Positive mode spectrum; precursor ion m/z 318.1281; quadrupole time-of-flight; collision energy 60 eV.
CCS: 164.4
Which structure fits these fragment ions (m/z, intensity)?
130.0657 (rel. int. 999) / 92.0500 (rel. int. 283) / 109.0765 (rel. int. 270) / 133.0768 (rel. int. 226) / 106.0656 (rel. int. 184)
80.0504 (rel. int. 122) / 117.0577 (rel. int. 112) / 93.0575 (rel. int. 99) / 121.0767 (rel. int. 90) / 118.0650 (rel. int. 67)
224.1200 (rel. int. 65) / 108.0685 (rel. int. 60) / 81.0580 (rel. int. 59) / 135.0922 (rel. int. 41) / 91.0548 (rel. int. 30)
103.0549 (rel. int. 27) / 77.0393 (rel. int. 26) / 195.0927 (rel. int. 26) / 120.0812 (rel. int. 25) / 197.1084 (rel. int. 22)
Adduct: [M+H]+
Formula: C16H19N3O2S
Name: 1-methanesulfonyl-4-(4-methylpyridin-2-yl)-2,3,4,5-tetrahydro-1H-1,4-benzodiazepine
Smiles: C1c2ccccc2N(S(C)(=O)=O)CCN1c1cc(C)ccn1
